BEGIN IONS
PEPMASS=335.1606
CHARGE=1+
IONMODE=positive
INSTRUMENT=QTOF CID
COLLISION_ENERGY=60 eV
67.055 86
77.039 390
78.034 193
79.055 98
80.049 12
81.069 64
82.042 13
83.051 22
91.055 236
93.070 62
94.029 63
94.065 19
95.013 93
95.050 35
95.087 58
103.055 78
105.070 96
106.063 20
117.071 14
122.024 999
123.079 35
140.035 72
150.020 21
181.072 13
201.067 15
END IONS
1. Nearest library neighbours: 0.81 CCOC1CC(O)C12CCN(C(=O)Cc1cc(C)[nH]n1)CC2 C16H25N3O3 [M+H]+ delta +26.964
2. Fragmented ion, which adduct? [M+H]+
3. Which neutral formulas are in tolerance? C17H22N2O5 (+1.4 ppm), C16H27ClO5 (-4.1 ppm), C12H22F4N2O4 (+5.2 ppm); 48 CHNOPSFCl formulas within 10 ppm
4. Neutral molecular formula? C17H22N2O5
5. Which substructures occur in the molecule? carboxylic acid, amide, pyridine
6. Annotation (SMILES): CCOC1CC(NC(=O)c2ccc(C(=O)O)cn2)C12CCOCC2
7. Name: 6-{[(1R,3R)-3-ethoxy-7-oxaspiro[3.5]nonan-1-yl]carbamoyl}pyridine-3-carboxylic acid
